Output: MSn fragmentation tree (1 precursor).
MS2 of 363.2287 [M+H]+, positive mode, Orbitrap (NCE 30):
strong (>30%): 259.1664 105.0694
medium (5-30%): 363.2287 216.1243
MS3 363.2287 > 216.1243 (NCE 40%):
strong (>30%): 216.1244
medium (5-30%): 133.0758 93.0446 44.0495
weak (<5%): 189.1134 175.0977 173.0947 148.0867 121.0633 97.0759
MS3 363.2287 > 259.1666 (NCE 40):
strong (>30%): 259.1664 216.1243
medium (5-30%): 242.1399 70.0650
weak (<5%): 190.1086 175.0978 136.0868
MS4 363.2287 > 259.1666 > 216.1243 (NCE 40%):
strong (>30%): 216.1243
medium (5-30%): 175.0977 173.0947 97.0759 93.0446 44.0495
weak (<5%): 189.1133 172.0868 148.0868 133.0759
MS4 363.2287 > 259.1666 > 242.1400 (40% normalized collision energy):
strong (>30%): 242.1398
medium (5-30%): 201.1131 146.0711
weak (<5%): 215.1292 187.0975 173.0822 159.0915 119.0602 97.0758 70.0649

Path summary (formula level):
C21H27N6+ -(C10H13N)-> C11H14N5+
C21H27N6+ -(C8H8)-> C13H19N6+ -(C2H5N)-> C11H14N5+
C21H27N6+ -(C8H8)-> C13H19N6+ -(H3N)-> C13H16N5+
Formula	C21H26N6
Smiles	Cc1cc(C)n(-c2cc(N3CCN(C(C)c4ccccc4)CC3)ncn2)n1
